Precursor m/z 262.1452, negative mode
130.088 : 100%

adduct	[M-H]-
candidate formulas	C15H21NO3 (+1.3 ppm), C8H21N7OS (-1.3 ppm), C13H23F2NS (+2.1 ppm), C8H18FN7O2 (+7.1 ppm), C13H18FN5 (-8.2 ppm); 8 CHNOPSFCl formulas within 10 ppm
formula	C15H21NO3
fragments	130.088 C6H12NO2-
smiles	c1cccc(CC(=O)NC(C(=O)O)C(C)(C)C)c1C
instrument	Bruker timsTOF Pro 2
collision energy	40 eV
ccs	167.1
